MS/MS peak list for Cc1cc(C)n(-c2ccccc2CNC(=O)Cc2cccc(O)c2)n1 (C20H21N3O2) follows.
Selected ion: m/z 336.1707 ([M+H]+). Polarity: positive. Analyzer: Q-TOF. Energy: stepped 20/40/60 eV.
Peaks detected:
m/z (Th),I(rel) %,Annotation
185.1080,100,C12H13N2+
336.1718,67,C20H22N3O2+
107.0495,14,C7H7O+
170.0844,12,C11H10N2+
144.0811,11,
143.0734,10,
202.1343,9,C12H16N3+
169.0776,8,C11H9N2+
Collision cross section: 181.6
